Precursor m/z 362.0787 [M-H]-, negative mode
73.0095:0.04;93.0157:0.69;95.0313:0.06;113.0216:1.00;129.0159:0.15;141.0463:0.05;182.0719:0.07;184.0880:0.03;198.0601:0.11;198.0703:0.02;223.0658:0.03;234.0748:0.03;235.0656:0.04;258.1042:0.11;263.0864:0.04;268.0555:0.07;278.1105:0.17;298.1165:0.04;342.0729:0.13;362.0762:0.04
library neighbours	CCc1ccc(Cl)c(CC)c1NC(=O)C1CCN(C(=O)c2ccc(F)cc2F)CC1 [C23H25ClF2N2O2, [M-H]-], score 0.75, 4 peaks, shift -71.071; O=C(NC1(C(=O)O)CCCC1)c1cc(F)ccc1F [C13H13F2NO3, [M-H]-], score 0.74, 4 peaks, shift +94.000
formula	C17H15F2N3O2S
fragments	342.0729 C17H13FN3O2S-, 113.0216 C6H3F2-
groups	aniline nitrogen; sulfonamide; benzene ring; pyrazole; aryl fluoride
smiles	Cc1cc(C)n(-c2ccccc2NS(=O)(=O)c2c(F)cccc2F)n1
name	N-[2-(3,5-dimethyl-1H-pyrazol-1-yl)phenyl]-2,6-difluorobenzene-1-sulfonamide
instrument	Bruker timsTOF Pro 2
collision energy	40 eV
ccs	176.7
